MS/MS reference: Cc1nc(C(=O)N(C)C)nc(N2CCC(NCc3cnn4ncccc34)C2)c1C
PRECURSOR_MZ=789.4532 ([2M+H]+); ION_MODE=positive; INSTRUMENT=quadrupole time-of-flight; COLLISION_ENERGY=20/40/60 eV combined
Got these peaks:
                  mass Relative intensity (%)
---------------------------------------------
              132.0561                     18
              276.1838                      3
              395.2314                    100
Ion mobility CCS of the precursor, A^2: 262.8
